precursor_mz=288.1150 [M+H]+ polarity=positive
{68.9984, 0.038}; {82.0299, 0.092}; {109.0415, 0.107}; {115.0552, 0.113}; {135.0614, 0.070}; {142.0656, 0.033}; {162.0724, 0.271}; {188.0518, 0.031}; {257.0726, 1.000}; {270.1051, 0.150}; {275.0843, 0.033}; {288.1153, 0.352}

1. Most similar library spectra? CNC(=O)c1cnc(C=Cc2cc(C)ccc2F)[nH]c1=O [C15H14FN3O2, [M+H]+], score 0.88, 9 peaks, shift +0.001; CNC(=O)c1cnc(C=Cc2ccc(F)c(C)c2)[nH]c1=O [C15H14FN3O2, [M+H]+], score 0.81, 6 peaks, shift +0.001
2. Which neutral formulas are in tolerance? C8H14FN9S (+0.1 ppm), C9H20Cl2FN5 (-0.9 ppm), C7H16ClF2N7O (+1.5 ppm), C15H14FN3O2 (+2.5 ppm), C10H23ClNO4P (+8.4 ppm); 29 CHNOPSFCl formulas within 10 ppm
3. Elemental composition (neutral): C15H14FN3O2
4. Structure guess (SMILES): c1c(C=Cc2ncc(C(=O)NC)c(=O)[nH]2)ccc(C)c1F
5. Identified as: 2-[2-(3-fluoro-4-methylphenyl)ethenyl]-N-methyl-6-oxo-1,6-dihydropyrimidine-5-carboxamide
6. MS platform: Bruker timsTOF Pro 2
7. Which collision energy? 20/40/60 eV combined
8. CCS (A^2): 171.6
